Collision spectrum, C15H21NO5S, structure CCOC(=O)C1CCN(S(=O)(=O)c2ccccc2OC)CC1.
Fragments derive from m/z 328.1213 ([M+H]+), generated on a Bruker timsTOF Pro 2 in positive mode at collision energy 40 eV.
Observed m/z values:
m/z,INTENSITY,assignment
171.0116,100,C7H7O3S+
77.0389,85,C6H5+
79.0546,45,C6H7+
123.0445,26,C7H7O2+
82.0655,20,C5H8N+
95.0493,9,C6H7O+
200.0382,7,C8H10NO3S+
173.0083,7,
98.0603,5,C5H8NO+
128.0713,5,C6H10NO2+
84.0810,4,C5H10N+
